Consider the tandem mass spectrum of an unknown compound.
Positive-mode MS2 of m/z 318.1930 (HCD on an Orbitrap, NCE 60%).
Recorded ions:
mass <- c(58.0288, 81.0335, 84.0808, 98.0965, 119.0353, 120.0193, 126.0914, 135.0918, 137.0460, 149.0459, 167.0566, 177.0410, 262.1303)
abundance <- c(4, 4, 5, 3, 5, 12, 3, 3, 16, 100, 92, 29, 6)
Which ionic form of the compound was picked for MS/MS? [M+H]+. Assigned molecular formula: C16H23N5O2. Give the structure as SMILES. c12cnn(C(C)(C)C)c1ncn(CC(=O)NC1CCCC1)c2=O.
